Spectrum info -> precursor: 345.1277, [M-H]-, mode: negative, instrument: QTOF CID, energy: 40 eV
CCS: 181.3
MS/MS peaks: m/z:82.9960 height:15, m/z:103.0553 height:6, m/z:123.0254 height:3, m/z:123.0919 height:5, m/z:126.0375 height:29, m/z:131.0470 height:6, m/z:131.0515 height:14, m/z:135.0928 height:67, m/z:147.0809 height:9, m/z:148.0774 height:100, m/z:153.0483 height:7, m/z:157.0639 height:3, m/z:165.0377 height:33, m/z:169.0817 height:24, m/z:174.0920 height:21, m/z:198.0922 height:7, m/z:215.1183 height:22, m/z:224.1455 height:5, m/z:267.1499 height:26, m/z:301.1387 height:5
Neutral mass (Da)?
346.1351
What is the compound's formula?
C18H22N2O3S
Fragmentation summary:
301.1387 C17H21N2OS-, 174.0920 C11H12NO-, 169.0817 C8H13N2S-, 153.0483 C7H9N2S-, 148.0774 C9H10NO-, 131.0515 C9H7O-, 126.0375 C6H8NS-, 103.0553 C8H7-
Any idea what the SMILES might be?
CC(C)c1nc(C(C)NC(=O)CCc2ccc(C(=O)O)cc2)cs1
Best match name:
4-[2-({1-[2-(propan-2-yl)-1,3-thiazol-4-yl]ethyl}carbamoyl)ethyl]benzoic acid
